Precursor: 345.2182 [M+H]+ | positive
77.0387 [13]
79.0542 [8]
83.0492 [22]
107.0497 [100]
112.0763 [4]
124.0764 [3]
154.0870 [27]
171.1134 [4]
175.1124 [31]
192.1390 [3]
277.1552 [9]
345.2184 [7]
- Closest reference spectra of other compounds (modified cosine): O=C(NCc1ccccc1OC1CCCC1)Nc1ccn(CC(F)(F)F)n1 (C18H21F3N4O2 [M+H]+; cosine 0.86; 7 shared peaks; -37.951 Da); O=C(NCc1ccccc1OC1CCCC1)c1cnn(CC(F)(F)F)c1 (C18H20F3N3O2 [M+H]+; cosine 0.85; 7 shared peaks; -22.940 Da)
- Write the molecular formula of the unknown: C20H28N2O3
- Annotated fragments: 277.1552 C15H21N2O3+; 175.1124 C12H15O+; 154.0870 C8H12NO2+; 112.0763 C6H10NO+; 107.0497 C7H7O+; 83.0492 C5H7O+; 79.0542 C6H7+; 77.0387 C6H5+
- Give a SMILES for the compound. CC1CC1C(=O)NCCC(=O)NCc1ccccc1OC1CCCC1
- Compound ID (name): N-{[2-(cyclopentyloxy)phenyl]methyl}-3-[(2-methylcyclopropyl)formamido]propanamide
- Instrument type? Bruker timsTOF Pro 2
- Energy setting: 20/40/60 eV combined
- Collision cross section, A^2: 192.9
